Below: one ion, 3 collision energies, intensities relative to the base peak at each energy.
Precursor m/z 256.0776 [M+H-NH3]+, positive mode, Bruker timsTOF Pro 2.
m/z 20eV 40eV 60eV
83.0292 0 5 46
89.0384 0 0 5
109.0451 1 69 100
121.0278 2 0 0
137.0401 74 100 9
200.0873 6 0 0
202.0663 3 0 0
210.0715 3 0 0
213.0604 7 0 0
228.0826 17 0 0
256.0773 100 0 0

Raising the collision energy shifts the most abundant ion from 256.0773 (C15H11FNO2+) to 109.0451 (C7H6F+).
Q: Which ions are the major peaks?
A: 228.0826 C14H11FNO+; 137.0401 C8H6FO+; 109.0451 C7H6F+
Q: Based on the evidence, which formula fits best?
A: C15H13FN2O2
Q: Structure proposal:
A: Cc1c(F)cccc1C(=O)Nc1cccc(C(N)=O)c1
